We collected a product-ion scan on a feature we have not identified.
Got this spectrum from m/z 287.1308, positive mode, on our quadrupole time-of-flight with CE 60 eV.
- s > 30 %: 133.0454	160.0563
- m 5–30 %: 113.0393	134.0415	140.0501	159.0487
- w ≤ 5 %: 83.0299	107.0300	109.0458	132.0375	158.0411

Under [M+H]+, neutral M equals 287.1308 - 1.0073 = 286.1235 Da.
formula_candidates=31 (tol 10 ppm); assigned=C15H15FN4O; error=+1.9 ppm; rdbe=10
Explained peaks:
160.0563 C10H7FN+, loss of C5H9N3O
159.0487 C10H6FN+, loss of C5H10N3O
Substructure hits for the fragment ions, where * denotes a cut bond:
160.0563 *Cc1cc(F)cc2cccnc12
159.0487 *Cc1cc(F)cc2cccnc12
Which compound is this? N-[(6-fluoroquinolin-8-yl)methyl]-5-propyl-1,3,4-oxadiazol-2-amine, C15H15FN4O, SMILES CCCc1nnc(NCc2cc(F)cc3cccnc23)o1.
